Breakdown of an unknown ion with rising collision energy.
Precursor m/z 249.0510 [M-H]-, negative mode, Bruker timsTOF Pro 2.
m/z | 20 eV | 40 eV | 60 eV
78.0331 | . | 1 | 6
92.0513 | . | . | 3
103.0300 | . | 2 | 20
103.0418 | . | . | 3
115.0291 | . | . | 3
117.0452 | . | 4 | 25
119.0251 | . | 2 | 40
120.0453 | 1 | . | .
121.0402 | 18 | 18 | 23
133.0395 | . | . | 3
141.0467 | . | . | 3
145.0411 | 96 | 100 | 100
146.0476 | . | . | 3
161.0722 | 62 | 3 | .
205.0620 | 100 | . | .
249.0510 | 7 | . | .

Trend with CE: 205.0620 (C10H9N2O3-) dominant early, 145.0411 (C8H5N2O-) dominant late.
- Best-fit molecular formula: C11H10N2O5
- Translate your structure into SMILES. O=C1CC(NC(=O)c2ccc(C(=O)O)cn2)CO1
